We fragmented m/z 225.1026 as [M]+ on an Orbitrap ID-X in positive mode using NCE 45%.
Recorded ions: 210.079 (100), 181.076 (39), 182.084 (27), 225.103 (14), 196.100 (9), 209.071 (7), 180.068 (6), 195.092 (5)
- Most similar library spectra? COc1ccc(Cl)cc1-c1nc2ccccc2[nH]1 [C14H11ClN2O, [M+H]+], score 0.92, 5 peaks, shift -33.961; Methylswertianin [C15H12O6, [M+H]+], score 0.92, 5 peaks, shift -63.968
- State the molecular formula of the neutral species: C14H13N2O+
- Annotate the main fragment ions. 210.079 C13H10N2O+; 209.071 C13H9N2O+; 196.100 C13H12N2+; 182.084 C12H10N2+; 181.076 C12H9N2+
- Detected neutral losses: CH3 (a methyl radical) to 210.079
- Predicted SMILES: COc1cccc2c1nc1ccccc1[n+]2C
- Compound: 1-methoxy-5-methylphenazin-5-ium
